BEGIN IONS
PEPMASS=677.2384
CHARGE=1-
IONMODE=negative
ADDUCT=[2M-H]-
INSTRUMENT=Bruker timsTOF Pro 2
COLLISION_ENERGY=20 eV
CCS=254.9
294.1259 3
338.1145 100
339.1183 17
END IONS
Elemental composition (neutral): C18H17N3O4. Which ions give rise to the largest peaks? 338.1145 C18H16N3O4-, 294.1259 C17H16N3O2-. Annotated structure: C1(NC(=O)c2ccc(C(=O)O)nc2)CC(C)N(c2ccccc2)C1=O.
